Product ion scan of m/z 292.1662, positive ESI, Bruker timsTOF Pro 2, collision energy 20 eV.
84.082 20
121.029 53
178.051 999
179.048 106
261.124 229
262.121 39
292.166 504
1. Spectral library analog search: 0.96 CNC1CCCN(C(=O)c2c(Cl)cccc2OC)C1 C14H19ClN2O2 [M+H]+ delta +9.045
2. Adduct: [M+H]+
3. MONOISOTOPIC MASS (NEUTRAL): 291.1583
4. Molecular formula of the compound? C15H21N3O3
5. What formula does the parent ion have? C15H22N3O3+
6. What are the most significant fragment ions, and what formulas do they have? 262.121 C13H16N3O3+; 261.124 C14H17N2O3+; 178.051 C9H8NO3+; 121.029 C7H5O2+
7. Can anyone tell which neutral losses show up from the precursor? CH5N (methylamine) to 261.124
8. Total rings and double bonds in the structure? 7
9. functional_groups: amide; secondary amine; benzene ring; piperidine
10. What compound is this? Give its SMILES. CNC1CCCN(C(=O)c2ccc(OCC(N)=O)cc2)C1
